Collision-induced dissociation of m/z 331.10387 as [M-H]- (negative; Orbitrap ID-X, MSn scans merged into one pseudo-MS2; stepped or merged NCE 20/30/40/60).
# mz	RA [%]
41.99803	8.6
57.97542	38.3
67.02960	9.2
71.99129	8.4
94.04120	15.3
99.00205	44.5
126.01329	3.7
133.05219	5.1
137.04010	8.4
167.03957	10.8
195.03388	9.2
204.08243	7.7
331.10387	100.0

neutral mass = 332.1107
formula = C16H17FN4OS
groups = amide, benzene ring, aryl fluoride
smiles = Cc1nnc(N2CC(NC(=O)C3(c4ccc(F)cc4)CC3)C2)s1
